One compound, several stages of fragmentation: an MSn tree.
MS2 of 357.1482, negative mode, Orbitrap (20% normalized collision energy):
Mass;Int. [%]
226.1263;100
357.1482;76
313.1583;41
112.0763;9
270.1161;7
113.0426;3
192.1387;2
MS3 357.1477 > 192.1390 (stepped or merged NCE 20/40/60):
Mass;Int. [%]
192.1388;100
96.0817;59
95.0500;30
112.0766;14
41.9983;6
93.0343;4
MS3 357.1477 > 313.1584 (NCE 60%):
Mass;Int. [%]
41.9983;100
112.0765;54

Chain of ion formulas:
C16H25N2O5S- -(C4H7NO4S)-> C12H18NO-
C16H25N2O5S- -(CO2)-> C15H25N2O3S-
{"adduct": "[M-H]-", "formula": "C16H26N2O5S", "smiles": "CC1(C)CC1C(=O)NC(=CCCCCSCC(N)C(=O)O)C(=O)O", "name": "Cilastatin"}
